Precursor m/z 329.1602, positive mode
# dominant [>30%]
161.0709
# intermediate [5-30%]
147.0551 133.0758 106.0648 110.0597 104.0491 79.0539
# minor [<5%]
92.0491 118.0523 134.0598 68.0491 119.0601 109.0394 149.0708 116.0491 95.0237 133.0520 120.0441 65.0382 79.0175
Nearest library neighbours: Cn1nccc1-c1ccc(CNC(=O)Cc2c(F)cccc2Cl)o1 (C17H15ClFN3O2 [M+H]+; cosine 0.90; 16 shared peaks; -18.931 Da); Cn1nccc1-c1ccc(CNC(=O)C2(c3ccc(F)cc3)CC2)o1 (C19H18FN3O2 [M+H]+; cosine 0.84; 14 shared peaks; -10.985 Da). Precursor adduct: [M+H]+. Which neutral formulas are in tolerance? C17H20N4O3 (-1.9 ppm), C14H26F2O4S (+2.9 ppm), C14H29FO3S2 (-3.9 ppm); 24 CHNOPSFCl formulas within 5 ppm. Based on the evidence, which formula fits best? C17H20N4O3. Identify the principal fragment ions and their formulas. 161.0709 C9H9N2O+, 147.0551 C8H7N2O+, 133.0758 C8H9N2+, 118.0523 C7H6N2+, 110.0597 C6H8NO+, 106.0648 C7H8N+, 104.0491 C7H6N+, 92.0491 C6H6N+. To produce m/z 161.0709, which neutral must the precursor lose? C8H12N2O2. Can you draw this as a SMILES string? Cc1noc(C)c1CCC(=O)NCc1ccc(-c2ccnn2C)o1. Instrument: Orbitrap ID-X. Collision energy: NCE 60.
